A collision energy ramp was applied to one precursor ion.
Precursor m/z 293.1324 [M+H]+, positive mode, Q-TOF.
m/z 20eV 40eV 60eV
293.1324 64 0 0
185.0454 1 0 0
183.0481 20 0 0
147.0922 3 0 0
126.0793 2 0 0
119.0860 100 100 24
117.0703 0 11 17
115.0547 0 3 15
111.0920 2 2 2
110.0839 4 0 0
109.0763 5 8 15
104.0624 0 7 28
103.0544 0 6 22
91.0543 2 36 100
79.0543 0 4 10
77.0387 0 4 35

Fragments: 183.0481 C9H11O2S+; 119.0860 C9H11+; 117.0703 C9H9+; 109.0763 C6H9N2+; 104.0624 C8H8+; 103.0544 C8H7+; 77.0387 C6H5+
Formula: C15H20N2O2S
Smiles: CCc1nc(C)cn1S(=O)(=O)c1ccc(C)c(C)c1C
